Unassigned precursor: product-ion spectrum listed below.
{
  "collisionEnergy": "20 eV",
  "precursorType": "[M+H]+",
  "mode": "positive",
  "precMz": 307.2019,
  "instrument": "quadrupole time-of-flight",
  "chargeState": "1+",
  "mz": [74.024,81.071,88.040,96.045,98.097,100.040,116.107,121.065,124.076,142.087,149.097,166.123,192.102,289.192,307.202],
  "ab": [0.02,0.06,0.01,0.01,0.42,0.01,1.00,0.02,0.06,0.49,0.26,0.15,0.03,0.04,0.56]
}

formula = C17H26N2O3
smiles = CCOc1ccc(CCNC(=O)N2CC(O)CCC2C)cc1
